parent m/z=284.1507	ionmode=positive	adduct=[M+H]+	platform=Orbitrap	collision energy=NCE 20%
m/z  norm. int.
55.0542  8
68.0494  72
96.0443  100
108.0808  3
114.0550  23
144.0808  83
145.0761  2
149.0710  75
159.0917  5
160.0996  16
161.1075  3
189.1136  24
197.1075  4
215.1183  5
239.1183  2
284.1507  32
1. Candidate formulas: C15H17N5O (+0.4 ppm), C7H19ClFN9 (-0.6 ppm), C11H22FNO6 (+1.1 ppm), C15H25NS2 (+2.1 ppm), C12H18FN5O2 (-3.6 ppm); 7 CHNOPSFCl formulas within 5 ppm
2. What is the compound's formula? C15H17N5O
3. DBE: 10
4. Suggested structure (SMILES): c1cccc(N(C)Cc2cn(Cc3coc(C)n3)nn2)c1
